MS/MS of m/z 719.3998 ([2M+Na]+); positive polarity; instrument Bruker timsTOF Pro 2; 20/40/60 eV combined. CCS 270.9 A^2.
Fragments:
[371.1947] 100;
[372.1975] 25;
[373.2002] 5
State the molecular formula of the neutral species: C19H28N2O4. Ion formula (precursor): C38H56N4NaO8+. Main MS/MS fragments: 371.1947 C19H28N2NaO4+.
